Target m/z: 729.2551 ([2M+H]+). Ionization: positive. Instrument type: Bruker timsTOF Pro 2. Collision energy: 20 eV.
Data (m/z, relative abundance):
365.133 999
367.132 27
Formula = C21H20N2O2S
